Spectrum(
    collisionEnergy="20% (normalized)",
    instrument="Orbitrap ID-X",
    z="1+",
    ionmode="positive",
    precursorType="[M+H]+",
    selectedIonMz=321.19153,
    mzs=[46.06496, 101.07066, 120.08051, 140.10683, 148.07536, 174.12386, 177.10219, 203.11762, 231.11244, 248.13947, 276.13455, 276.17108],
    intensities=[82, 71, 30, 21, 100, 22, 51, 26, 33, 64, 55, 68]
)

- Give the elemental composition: C16H24N4O3
- Molecular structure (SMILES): N(C(=O)CNC(C)(C(N)=O)c1ccccc1)C(C)C(=O)N(C)C
